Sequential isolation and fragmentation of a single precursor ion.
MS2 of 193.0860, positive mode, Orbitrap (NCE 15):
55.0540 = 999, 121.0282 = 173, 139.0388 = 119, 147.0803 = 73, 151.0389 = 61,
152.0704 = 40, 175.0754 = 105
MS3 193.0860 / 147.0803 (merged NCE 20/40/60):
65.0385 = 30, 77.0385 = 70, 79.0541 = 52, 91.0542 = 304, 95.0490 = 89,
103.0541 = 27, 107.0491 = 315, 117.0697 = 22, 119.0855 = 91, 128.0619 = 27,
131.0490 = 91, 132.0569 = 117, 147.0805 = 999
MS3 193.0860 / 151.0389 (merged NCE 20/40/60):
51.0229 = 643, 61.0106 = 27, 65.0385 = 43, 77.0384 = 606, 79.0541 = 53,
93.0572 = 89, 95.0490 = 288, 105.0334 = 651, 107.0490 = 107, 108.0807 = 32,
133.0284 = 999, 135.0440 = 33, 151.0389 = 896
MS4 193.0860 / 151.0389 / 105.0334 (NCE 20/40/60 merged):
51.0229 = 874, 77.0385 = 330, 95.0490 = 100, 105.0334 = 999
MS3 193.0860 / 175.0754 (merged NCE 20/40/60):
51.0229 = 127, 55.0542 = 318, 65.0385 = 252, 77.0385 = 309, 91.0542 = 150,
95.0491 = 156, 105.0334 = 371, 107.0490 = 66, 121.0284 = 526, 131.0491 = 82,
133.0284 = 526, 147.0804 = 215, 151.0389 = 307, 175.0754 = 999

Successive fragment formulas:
C11H13O3+, minus CH2O2 gives C10H11O+
C11H13O3+, minus C3H6 gives C8H7O3+, minus CH2O2 gives C7H5O+
C11H13O3+, minus H2O gives C11H11O2+
1. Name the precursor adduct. [M+H]+
2. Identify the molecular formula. C11H12O3
3. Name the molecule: 2-cyclobutoxybenzoic acid
4. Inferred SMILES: c1cccc(C(=O)O)c1OC1CCC1
